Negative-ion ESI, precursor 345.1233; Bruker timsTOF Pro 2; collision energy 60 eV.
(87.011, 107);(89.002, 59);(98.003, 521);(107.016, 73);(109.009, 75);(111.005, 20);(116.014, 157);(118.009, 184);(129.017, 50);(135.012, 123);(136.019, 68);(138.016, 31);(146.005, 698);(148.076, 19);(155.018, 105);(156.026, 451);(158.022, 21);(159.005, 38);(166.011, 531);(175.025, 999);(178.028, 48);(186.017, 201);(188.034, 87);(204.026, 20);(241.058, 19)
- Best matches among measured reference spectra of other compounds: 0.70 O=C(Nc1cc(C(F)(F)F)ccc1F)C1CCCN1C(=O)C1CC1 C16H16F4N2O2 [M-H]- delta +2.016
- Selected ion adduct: [M-H]-
- Which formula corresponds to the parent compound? C16H18F4N2O2
- The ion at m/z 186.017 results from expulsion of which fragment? C8H14FNO
- double_bond_equivalents: 7
- Substructures: amide; benzene ring; piperidine; trifluoromethyl; aryl fluoride
- Structure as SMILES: FC(F)(F)c1ccc(F)c(NC(=O)C2CCCCN2C(=O)CC)c1
